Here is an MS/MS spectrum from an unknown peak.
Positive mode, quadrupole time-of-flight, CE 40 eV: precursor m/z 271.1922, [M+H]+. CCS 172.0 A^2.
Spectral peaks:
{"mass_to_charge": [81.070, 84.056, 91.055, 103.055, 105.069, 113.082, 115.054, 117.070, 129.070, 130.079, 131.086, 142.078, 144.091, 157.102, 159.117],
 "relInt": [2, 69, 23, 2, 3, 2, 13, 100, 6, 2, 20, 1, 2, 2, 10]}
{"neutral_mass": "270.1844", "precursor_ion": "C16H23N4+", "fragments": "131.086 C10H11+, 117.070 C9H9+, 115.054 C9H7+, 91.055 C7H7+, 84.056 C3H6N3+", "diagnostic_ions": "91.055 = benzyl/tropylium", "formula": "C16H22N4", "rdbe": "8", "groups": "secondary amine; benzene ring", "smiles": "Cn1cnnc1CNC1CC(c2ccccc2)C1(C)C", "name": "2,2-dimethyl-N-[(4-methyl-4H-1,2,4-triazol-3-yl)methyl]-3-phenylcyclobutan-1-amine"}
